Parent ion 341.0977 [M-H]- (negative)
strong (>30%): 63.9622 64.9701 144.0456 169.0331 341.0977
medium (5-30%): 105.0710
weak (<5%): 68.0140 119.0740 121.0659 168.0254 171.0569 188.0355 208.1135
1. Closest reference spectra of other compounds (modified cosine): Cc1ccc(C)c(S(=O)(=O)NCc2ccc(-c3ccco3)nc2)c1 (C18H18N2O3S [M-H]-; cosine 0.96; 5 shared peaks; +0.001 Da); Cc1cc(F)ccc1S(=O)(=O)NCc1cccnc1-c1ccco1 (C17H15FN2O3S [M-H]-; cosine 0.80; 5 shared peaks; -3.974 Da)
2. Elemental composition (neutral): C18H18N2O3S
3. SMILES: Cc1ccc(S(=O)(=O)NCc2cncc(-c3ccco3)c2)cc1C
4. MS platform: Orbitrap ID-X
5. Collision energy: NCE 45%
